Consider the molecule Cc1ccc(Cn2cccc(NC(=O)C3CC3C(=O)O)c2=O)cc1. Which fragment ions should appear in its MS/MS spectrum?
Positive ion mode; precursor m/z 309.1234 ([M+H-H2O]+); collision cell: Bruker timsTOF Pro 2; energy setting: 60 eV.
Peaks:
# 30-100%
105.0702 [C8H9+], 79.0544 [C6H7+], 77.0392 [C6H5+]
# 5-30%
103.0546 [C8H7+]
